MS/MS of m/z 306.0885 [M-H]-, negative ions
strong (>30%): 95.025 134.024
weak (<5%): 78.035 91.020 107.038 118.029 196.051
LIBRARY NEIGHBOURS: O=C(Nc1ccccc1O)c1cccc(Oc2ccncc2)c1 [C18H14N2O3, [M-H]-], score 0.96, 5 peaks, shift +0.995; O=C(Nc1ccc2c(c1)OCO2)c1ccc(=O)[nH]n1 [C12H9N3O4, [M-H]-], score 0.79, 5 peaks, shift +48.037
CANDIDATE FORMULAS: C17H13N3O3 (+0.3 ppm), C11H14N7O2P (+3.6 ppm), C11H15F2N3O5 (-7.2 ppm); 49 CHNOPSFCl formulas within 10 ppm
FORMULA: C17H13N3O3
FRAGMENTS: 134.024 C7H4NO2-, 95.025 C4H3N2O-
SMILES: O=C(Nc1ccccc1O)c1cccc(Oc2cnccn2)c1
INSTRUMENT: Bruker timsTOF Pro 2
COLLISION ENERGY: 60 eV
CCS: 175.8
